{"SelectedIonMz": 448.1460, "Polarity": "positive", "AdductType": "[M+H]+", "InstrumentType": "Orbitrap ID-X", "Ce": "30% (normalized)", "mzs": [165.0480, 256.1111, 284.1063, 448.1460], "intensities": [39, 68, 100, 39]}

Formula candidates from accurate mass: C23H21F4N3S (-1.1 ppm), C10H26ClF4N9S2 (+2.2 ppm), C20H25N5O3S2 (-2.6 ppm); 120 CHNOPSFCl formulas within 5 ppm
Candidate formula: C20H25N5O3S2
Mass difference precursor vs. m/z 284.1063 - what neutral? C8H8N2S
Known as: N-(6-METHYL-1,3-BENZOTHIAZOL-2-YL)-1-{[1-(PROPAN-2-YL)-1H-IMIDAZOL-4-YL]SULFONYL}PIPERIDINE-4-CARBOXAMIDE
Which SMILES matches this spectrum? c1c(C)ccc2nc(NC(=O)C3CCN(S(=O)(=O)c4cn(C(C)C)cn4)CC3)sc12
